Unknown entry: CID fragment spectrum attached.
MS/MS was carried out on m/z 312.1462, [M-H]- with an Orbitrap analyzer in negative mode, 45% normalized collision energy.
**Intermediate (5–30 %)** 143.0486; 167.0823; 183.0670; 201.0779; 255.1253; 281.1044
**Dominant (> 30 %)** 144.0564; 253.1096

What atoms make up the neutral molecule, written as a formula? C16H19N5O2. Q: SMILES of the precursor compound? O=C(c1cccc(-c2ncn[nH]2)c1)N1CCCCC1C(=O)NC.
